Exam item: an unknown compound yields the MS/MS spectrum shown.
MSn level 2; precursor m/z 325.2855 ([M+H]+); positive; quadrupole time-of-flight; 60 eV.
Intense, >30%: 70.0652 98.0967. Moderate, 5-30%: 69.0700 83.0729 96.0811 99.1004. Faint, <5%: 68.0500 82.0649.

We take [M+H]+, so the intact neutral weighs 325.2855 - 1.0073 = 324.2782 Da.
Against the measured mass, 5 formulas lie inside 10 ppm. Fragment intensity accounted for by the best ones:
C19H36N2O2 +1.7 ppm, 95%
C12H33FN8O +6.4 ppm, 0%
C17H35F3N2 +9.2 ppm, 0%
C14H34F2N6 -9.5 ppm, 0%
C15H32N8 +10.0 ppm, 95%
While C19H36N2O2 and C15H32N8 explain an equal share of the peaks, the assignment goes to C19H36N2O2 (+1.7 ppm, RDBE 3).
Working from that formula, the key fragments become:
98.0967 C6H12N+, loss of C13H25NO2
96.0811 C6H10N+, loss of C13H27NO2
83.0729 C5H9N+, loss of C14H28NO2
82.0649 C5H8N+, loss of C14H29NO2
70.0652 C4H8N+, loss of C15H29NO2
69.0700 C5H9+, loss of C14H28N2O2
Everything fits CC(C(=O)N(CC(O)CC(C)(C)C)C1CCN(C)CC1)C1CC1, a C19H36N2O2 molecule.
